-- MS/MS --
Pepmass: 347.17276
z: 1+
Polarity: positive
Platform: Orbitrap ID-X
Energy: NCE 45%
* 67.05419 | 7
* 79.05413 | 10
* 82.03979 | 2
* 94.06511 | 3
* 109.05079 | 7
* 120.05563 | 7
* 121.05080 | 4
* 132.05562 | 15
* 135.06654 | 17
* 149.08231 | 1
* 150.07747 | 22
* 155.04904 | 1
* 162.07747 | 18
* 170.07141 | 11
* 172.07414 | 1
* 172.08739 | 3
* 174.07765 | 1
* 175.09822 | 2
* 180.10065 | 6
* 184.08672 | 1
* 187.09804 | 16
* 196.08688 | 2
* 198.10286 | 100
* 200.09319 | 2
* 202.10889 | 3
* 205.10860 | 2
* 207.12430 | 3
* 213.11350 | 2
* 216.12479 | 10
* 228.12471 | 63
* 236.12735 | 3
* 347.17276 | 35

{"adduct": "[M+H]+", "formula": "C18H18N8", "smiles": "Cc1nnc2c(N3CCC4CN(c5ccc(C#N)cn5)CC43)nccn12"}
